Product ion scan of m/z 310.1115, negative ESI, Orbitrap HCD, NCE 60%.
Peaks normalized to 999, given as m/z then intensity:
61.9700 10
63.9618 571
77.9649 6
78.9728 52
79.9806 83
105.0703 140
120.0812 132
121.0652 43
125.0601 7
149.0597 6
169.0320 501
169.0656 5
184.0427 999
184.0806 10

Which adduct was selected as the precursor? [M-H]-. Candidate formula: C15H21NO4S. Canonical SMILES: Cc1ccc(C)c(S(=O)(=O)NC2(C(=O)O)CCCCC2)c1.
